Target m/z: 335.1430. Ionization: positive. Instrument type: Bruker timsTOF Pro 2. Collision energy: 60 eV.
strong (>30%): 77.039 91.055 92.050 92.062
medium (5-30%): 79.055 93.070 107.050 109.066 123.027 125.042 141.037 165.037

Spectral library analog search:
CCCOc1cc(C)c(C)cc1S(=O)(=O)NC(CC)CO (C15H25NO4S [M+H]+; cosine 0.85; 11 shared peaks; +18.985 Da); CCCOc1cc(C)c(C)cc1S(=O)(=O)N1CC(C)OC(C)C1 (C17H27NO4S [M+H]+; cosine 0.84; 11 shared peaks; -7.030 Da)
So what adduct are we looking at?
[M+H]+
Monoisotopic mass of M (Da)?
334.1351
Elemental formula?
C17H22N2O3S
Please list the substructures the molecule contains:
sulfonamide, benzene ring, pyridine
Which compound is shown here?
4,5-dimethyl-2-propoxy-N-[(pyridin-2-yl)methyl]benzene-1-sulfonamide
Top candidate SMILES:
c1(CNS(=O)(=O)c2cc(C)c(C)cc2OCCC)ccccn1
